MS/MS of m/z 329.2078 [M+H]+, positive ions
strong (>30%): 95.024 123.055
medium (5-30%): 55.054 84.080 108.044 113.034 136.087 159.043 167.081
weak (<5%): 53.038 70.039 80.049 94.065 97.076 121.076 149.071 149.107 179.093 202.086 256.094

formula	C17H24N6O
fragments	159.043 C8H5N3O+, 123.055 C6H7N2O+, 108.044 C6H6NO+, 95.024 C4H3N2O+, 55.054 C4H7+
smiles	CCn1nccc1C(=O)N1CCCCC1c1nncn1CC1CC1
name	2-[4-(CYCLOPROPYLMETHYL)-4H-1,2,4-TRIAZOL-3-YL]-1-(1-ETHYL-1H-PYRAZOLE-5-CARBONYL)PIPERIDINE
instrument	Orbitrap ID-X
collision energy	NCE 60
